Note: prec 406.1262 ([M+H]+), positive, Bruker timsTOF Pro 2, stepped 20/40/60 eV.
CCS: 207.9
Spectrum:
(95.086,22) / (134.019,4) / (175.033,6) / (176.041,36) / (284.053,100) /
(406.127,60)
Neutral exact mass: 405.1181
Formula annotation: C19H23N3O3S2
Precursor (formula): C19H24N3O3S2+
Top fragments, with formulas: 176.041 C9H8N2S+, 175.033 C9H7N2S+, 95.086 C7H11+
Neutral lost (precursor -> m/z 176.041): C10H16NO3S
2D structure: CN(C)S(=O)(=O)c1ccc(-c2csc(NC(=O)C3CC4CCC3C4)n2)cc1
